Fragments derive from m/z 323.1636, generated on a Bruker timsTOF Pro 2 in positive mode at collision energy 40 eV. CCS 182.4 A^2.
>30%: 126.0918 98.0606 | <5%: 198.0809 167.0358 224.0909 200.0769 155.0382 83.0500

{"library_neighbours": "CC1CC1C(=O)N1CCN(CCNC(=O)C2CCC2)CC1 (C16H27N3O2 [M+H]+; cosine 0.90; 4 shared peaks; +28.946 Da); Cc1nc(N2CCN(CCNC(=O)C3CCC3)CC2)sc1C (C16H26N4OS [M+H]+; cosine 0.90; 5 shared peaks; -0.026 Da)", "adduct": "[M+H]+", "formula": "C16H23ClN4O", "precursor_ion": "C16H24ClN4O+", "fragments": "198.0809 C9H13ClN3+, 126.0918 C7H12NO+, 98.0606 C5H8NO+", "smiles": "N1(CCNC(=O)C2CCC2)CCN(c2ccncc2Cl)CC1"}
